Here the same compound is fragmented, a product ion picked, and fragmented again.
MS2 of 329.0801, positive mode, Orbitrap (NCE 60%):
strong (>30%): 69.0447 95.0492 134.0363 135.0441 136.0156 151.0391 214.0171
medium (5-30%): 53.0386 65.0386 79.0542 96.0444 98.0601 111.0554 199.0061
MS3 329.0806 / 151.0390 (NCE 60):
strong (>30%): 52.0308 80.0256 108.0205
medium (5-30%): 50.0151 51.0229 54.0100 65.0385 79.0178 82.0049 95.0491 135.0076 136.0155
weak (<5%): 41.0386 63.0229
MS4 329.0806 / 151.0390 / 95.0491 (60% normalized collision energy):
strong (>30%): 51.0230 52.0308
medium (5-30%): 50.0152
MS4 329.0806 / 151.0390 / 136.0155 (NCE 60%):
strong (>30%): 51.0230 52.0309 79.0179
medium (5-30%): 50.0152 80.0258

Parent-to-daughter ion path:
C13H17N2O6S+, minus C5H10N2O3S gives C8H7O3+, minus C2O2 gives C6H7O+
C13H17N2O6S+, minus C5H10N2O3S gives C8H7O3+, minus CH3 gives C7H4O3+
Determine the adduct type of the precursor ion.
[M+H]+
Chemical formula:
C13H16N2O6S
Structure, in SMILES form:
COc1ccc(S(=O)(=O)NC2CC(=O)N(C)C2)cc1C(=O)O
